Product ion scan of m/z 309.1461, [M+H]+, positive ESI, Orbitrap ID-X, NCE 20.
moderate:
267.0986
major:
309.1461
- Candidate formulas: C13H25O6P (-0.2 ppm), C14H25ClO5 (-0.7 ppm), C16H16N6O (+0.9 ppm), C15H29ClS2 (-3.6 ppm), C21H18F2 (+3.8 ppm); 17 CHNOPSFCl formulas within 5 ppm
- MolecularFormula: C16H16N6O
- Interpreted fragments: 267.0986 C13H11N6O+
- Which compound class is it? Organoheterocyclic compounds > Indoles and derivatives > Hydroxyindoles
- Structure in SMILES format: Oc1ccc2[nH]c(-c3nn(C(C)C)c4ncnc(N)c34)cc2c1
